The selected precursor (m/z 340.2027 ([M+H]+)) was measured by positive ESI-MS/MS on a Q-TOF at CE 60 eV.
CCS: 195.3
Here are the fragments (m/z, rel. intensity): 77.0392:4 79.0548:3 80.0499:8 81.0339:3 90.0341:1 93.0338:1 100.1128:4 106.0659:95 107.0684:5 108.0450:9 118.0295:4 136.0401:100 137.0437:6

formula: C20H25N3O2
smiles: Cc1cc(=O)[nH]cc1C(=O)Nc1ccc(CN2CCCCCC2)cc1
